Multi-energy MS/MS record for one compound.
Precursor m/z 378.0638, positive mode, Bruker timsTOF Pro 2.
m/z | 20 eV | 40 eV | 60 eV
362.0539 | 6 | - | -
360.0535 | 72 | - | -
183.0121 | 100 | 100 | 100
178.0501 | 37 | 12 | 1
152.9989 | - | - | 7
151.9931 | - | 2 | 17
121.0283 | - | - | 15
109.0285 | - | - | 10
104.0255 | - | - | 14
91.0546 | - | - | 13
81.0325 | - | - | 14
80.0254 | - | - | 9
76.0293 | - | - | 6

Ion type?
[M+H]+
For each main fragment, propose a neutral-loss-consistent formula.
360.0535 C17H14NO6S+; 183.0121 C8H7O3S+; 178.0501 C9H8NO3+; 151.9931 C7H4O2S+; 121.0283 C7H5O2+; 104.0255 C7H4O+; 91.0546 C7H7+
Molecular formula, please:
C17H15NO7S
Write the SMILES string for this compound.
CS(=O)(=O)c1ccccc1C(=O)Nc1cc2c(cc1C(=O)O)OCCO2
